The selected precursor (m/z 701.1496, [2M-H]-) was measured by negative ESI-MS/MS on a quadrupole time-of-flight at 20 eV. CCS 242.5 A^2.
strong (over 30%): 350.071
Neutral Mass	351.0777
Formula	C16H17NO6S
Fragments	350.071 C16H16NO6S-
Name	2-[4-(4-ethoxybenzenesulfonamido)phenoxy]acetic acid
Smiles	c1(OCC)ccc(S(=O)(=O)Nc2ccc(OCC(=O)O)cc2)cc1
